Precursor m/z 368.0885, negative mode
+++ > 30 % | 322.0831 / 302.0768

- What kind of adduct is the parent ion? [M+HCOO]-
- What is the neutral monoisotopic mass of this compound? 323.0904
- Which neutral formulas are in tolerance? C15H15F2N3OS (-0.3 ppm), C9H14F5N3O4 (-0.5 ppm), C10H18F4NO4P (-2.0 ppm), C17H19ClFNS (-2.4 ppm), C11H18ClF4NO3 (-2.6 ppm); 30 CHNOPSFCl formulas within 5 ppm
- What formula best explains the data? C15H15F2N3OS
- Assign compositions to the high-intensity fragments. 322.0831 C15H14F2N3OS-; 302.0768 C15H13FN3OS-
- Tentative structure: C1(F)(F)CCN(C(=O)Nc2ccc(-c3nc(C)cs3)cc2)C1
- Instrument: Orbitrap ID-X
- Which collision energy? 20% (normalized)
